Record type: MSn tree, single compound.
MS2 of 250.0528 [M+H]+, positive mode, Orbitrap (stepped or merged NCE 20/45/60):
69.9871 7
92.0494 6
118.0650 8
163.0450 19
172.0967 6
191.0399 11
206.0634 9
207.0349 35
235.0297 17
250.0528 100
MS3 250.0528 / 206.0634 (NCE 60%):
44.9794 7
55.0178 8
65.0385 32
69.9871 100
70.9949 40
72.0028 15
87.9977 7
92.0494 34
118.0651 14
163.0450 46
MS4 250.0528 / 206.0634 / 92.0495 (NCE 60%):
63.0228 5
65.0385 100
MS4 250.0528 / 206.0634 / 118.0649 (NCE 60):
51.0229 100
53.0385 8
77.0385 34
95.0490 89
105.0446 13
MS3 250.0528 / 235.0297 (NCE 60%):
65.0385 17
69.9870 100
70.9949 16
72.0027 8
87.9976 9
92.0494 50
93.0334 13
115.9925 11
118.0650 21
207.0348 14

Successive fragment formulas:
C12H12NO3S+, minus CO2 gives C11H12NOS+
C12H12NO3S+, minus CH3 gives C11H9NO3S+
- Top-ranked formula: C12H11NO3S
- Molecular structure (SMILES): COc1ccc(-c2nc(C)c(C(=O)O)s2)cc1
